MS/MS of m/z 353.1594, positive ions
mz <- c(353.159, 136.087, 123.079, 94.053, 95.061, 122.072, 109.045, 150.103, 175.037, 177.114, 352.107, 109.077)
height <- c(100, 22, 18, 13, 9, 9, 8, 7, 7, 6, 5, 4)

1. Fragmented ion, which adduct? [M+H]+
2. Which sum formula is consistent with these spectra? C17H19F3N4O
3. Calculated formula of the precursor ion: C17H20F3N4O+
4. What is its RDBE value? 9
5. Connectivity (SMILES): Cc1nccc(N2CCN(Cc3ccccc3OC(F)(F)F)CC2)n1
6. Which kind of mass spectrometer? Bruker timsTOF Pro 2
7. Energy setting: 20/40/60 eV combined
8. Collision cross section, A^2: 182.3
